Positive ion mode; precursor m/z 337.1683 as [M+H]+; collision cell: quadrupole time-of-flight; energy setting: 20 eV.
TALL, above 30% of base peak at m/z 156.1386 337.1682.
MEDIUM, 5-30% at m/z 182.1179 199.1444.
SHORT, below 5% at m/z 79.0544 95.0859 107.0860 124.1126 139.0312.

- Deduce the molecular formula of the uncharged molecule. C18H25ClN2O2
- Compound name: N-[(1R)-1-(3-chlorophenyl)ethyl]-3-cyclobutyl-3-(methoxymethyl)azetidine-1-carboxamide
- Which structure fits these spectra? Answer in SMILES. COCC1(C2CCC2)CN(C(=O)NC(C)c2cccc(Cl)c2)C1
